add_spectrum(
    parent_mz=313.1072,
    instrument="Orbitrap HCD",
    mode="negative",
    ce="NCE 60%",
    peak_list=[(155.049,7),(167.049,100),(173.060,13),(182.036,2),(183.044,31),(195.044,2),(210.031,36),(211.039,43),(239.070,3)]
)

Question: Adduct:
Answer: [M-H]-
Question: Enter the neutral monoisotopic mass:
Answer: 314.1154
Question: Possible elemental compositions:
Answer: C11H21ClF2N4S (+0.4 ppm), C9H17F3N6OS (+2.6 ppm), C18H18O5 (-3.0 ppm), C16H17F3O3 (+4.8 ppm); 24 CHNOPSFCl formulas within 5 ppm
Question: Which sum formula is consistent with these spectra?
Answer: C18H18O5
Question: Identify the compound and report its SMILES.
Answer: CCOc1ccc(C(=O)c2ccccc2C(=O)O)cc1OCC
